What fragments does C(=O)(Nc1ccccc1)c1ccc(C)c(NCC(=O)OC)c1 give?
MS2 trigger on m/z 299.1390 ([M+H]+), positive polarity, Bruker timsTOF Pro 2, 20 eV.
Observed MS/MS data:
strong (>30%): 239.119 299.140
medium (5-30%): 120.081 180.103 206.082
weak (<5%): 120.045
